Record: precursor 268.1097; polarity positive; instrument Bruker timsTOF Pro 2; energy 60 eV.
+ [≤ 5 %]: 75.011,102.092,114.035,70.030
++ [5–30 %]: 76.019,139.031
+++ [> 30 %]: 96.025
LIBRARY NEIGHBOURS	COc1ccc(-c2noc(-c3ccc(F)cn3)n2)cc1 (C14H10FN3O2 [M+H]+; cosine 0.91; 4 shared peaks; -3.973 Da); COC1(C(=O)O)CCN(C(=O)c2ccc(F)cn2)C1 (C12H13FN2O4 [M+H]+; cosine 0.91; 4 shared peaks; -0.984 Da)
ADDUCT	[M+H]+
FORMULA	C12H14FN3O3
FRAGMENTS	139.031 C6H4FN2O+, 96.025 C5H3FN+, 76.019 C5H2N+, 75.011 C5HN+
SMILES	CC1CN(C(=O)C(=O)Nc2ccc(F)cn2)CCO1
